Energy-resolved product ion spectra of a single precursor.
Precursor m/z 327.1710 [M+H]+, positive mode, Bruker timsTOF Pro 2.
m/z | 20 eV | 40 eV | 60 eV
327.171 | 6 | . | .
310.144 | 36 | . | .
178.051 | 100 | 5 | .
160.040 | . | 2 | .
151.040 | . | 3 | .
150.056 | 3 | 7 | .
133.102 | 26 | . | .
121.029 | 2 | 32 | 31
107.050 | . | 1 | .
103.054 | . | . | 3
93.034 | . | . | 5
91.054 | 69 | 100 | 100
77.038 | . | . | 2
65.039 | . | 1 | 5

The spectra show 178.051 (C9H8NO3+) as the strongest signal at low energy, with 91.054 (C7H7+) taking its place at high energy.
FORMULA	C19H22N2O3
SMILES	CC(CCc1ccccc1)NC(=O)COc1ccccc1C(N)=O
NAME	2-{[(4-phenylbutan-2-yl)carbamoyl]methoxy}benzamide
